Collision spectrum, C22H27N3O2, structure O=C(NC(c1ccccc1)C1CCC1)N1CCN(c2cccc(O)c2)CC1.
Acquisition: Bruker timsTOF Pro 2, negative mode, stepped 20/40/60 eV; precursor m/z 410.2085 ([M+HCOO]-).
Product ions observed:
**major [> 30 %]** 177.103 [C10H13N2O-], 364.203 [C22H26N3O2-]
**moderate [5–30 %]** 120.045 [C7H6NO-]
**minor [≤ 5 %]** 108.045 [C6H6NO-], 158.061 [C10H8NO-]
